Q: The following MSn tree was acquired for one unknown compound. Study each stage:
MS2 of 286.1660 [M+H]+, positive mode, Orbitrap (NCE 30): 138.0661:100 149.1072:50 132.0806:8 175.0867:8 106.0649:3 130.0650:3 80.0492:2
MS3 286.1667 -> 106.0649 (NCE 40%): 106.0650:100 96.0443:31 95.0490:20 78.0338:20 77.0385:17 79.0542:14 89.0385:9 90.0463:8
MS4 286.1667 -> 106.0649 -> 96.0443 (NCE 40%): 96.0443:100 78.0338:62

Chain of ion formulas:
C15H20N5O+ -(C8H12N4O)-> C7H8N+
What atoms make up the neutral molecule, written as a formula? C15H19N5O
What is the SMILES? Cc1cc(NC(=O)N2CCCC2c2cccnc2)n(C)n1
